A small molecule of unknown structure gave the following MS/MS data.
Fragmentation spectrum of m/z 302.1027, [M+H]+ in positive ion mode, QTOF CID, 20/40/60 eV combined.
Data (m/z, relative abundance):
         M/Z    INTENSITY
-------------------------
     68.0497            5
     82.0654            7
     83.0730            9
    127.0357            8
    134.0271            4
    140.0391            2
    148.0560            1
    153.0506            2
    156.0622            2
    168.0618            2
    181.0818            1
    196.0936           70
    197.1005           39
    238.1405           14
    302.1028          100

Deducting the [M+H]+ adduct from the precursor gives 302.1027 - 1.0073 = 301.0954 Da.
Of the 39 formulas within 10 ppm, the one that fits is C14H17F2NO2S (+2.1 ppm, RDBE 6).
My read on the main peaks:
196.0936 C11H12F2N+, loss of C3H6O2S
127.0357 C7H5F2+, loss of C7H13NO2S
83.0730 C5H9N+, loss of C9H9F2O2S
82.0654 C5H8N+, loss of C9H10F2O2S
68.0497 C4H6N+, loss of C10H12F2O2S
Bond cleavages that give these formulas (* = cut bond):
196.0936 *N1CCC(c2c(F)cccc2F)CC1
127.0357 *C(*)c1c(F)cccc1F
83.0730 *C1CCN(*)CC1
82.0654 *C1CCN(*)CC1
Formula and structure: C14H17F2NO2S; O=S(=O)(C1CC1)N1CCC(c2c(F)cccc2F)CC1
